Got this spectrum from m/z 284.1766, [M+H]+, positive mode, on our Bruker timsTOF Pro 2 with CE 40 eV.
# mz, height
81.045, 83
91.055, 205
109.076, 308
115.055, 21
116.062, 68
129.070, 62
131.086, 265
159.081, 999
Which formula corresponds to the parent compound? C17H21N3O
Assigned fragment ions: 159.081 C11H11O+; 131.086 C10H11+; 109.076 C6H9N2+
Precursor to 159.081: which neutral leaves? C6H11N3
SMILES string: CCn1ccnc1CNC(=O)c1ccc2c(c1)CCCC2
